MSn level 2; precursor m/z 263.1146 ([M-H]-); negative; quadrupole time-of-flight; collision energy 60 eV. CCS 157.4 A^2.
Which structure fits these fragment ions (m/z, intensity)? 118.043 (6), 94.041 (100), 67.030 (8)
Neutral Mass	264.1222
Precursor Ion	C12H15N4O3-
Fragments	94.041 C4H4N3-
Formula	C12H16N4O3
Rdbe	7
Groups	carboxylic acid; amide
Smiles	CC(CN(C(=O)c1nccnc1N)C1CC1)C(=O)O
Name	3-[1-(3-aminopyrazin-2-yl)-N-cyclopropylformamido]-2-methylpropanoic acid
